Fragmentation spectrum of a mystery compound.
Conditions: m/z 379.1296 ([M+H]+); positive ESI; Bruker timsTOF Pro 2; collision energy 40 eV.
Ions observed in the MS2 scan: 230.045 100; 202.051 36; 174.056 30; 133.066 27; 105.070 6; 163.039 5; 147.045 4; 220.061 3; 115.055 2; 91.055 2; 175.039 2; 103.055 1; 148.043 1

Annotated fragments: 230.045 C12H8NO4+, 202.051 C11H8NO3+, 174.056 C10H8NO2+. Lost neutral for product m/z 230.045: C9H11NO. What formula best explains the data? C21H18N2O5. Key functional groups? amide, alcohol, benzene ring. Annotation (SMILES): c1cc(-c2ocnc2C(=O)NC2c3ccccc3CC2O)cc2c1OCCO2. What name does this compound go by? 5-(2,3-dihydro-1,4-benzodioxin-6-yl)-N-[(1R,2S)-2-hydroxy-2,3-dihydro-1H-inden-1-yl]-1,3-oxazole-4-carboxamide.
